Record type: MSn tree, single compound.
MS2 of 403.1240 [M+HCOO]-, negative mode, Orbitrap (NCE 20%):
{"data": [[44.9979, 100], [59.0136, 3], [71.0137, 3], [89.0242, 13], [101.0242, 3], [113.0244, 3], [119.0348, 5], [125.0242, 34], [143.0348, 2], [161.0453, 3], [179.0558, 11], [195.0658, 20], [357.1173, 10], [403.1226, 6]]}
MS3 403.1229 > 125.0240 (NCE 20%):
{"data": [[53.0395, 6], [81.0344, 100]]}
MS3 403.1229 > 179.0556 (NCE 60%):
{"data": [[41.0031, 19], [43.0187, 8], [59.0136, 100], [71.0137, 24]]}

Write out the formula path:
C17H23O11- -(C11H18O8)-> C6H5O3-
C17H23O11- -(C11H12O5)-> C6H11O6-
Formula	C16H22O9
Np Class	Terpenoids > Monoterpenoids > Secoiridoid monoterpenoids
Smiles	C=CC1C(OC2OC(CO)C(O)C(O)C2O)OC=C2C(=O)OCCC21
Name	Sweroside
